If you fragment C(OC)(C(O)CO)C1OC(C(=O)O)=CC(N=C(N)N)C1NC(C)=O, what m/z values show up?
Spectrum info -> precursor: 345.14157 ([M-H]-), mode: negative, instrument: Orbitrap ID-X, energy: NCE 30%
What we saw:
Peak m/z	relative abundance
180.06577	1000
191.09301	894
138.05539	844
150.05518	734
126.05541	623
136.05093	532
167.05792	431
58.02931	365
94.04050	314
120.04491	285
153.06617	243
152.07094	243
138.03022	239
149.08284	223
94.02930	219
